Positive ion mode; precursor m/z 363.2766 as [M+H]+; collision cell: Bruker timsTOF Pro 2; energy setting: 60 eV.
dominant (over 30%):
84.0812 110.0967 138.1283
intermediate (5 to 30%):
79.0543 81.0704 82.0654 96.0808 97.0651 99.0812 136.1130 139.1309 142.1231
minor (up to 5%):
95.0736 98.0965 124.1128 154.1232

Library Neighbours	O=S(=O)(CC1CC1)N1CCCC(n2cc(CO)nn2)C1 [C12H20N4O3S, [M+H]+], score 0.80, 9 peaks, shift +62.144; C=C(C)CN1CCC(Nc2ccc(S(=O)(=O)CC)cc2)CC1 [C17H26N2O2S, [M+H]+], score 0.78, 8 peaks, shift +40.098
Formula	C20H34N4O2
Smiles	CC(C)c1noc(C(NC2CCN(CC3CC3)CC2)C2CCOCC2)n1
